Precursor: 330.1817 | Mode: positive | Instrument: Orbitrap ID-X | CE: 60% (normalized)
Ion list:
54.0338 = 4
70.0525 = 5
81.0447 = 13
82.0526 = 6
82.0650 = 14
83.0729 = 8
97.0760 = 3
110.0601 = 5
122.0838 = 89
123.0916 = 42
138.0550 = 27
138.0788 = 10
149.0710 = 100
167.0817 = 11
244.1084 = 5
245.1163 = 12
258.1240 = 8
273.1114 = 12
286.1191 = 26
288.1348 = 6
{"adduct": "[M+H]+", "formula": "C18H23N3O3", "fragments": "286.1191 C15H16N3O3+, 149.0710 C8H9N2O+, 138.0550 C7H8NO2+, 123.0916 C7H11N2+, 122.0838 C7H10N2+", "smiles": "COc1ccc(NC(=O)c2cnc3n2CCCC3)cc1OC(C)C"}
